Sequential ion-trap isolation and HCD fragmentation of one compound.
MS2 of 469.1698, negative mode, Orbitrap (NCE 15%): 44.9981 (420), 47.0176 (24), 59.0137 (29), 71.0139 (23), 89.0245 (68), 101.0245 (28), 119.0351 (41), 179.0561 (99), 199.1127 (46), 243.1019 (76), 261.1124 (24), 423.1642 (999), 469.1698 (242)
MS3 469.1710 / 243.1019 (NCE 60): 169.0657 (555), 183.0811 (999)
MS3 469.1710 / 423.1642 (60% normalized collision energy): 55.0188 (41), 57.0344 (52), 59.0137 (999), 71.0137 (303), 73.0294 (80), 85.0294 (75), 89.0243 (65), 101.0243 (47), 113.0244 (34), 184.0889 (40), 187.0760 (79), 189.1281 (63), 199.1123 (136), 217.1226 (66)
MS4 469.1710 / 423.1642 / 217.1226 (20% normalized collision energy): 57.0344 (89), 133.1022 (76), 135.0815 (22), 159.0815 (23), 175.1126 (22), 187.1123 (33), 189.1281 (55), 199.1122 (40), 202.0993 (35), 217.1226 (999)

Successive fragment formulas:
C22H29O11-, minus C7H14O8 gives C15H15O3-
C22H29O11-, minus CH2O2 gives C21H27O9-, minus C7H10O7 gives C14H17O2-
{"adduct": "[M+HCOO]-", "formula": "C21H28O9", "name": "Crepidiaside B", "smiles": "CC1=C2C(=O)C=C(COC3OC(CO)C(O)C(O)C3O)C2C2OC(=O)C(C)C2CC1", "main_family": "Asteraceae"}
